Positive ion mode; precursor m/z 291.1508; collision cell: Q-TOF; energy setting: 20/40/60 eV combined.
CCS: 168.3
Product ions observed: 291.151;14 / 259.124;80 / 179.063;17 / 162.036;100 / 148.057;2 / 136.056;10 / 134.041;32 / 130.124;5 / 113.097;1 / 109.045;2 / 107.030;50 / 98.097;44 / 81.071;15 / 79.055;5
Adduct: [M+H]+
Fragments: 259.124 C15H16FN2O+, 162.036 C9H5FNO+, 98.097 C6H12N+
Neutral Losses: CH4O (methanol) to 259.124
Formula: C16H19FN2O2
Rdbe: 8
Smiles: COC1CCCCC1NC(=O)c1cc2c(F)cccc2[nH]1
